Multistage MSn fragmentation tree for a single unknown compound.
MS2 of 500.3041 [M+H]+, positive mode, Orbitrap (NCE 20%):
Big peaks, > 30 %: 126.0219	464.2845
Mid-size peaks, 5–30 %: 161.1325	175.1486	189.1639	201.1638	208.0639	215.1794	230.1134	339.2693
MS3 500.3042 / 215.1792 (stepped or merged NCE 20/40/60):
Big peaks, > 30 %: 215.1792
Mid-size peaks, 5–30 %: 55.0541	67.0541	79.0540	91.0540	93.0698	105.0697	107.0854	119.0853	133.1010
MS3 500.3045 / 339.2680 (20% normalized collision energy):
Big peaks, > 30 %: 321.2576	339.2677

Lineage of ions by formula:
C26H46NO6S+, minus C10H23NO6S gives C16H23+
C26H46NO6S+, minus C2H11NO5S gives C24H35O+
Which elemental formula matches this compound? C26H45NO6S
Predicted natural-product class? Terpenoids / Steroids / Cholane steroids
Please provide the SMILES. CC(CCC(=O)NCCS(=O)(=O)O)C1CCC2C3C(O)CC4CC(O)CCC4(C)C3CCC12C
Found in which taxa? Homo sapiens
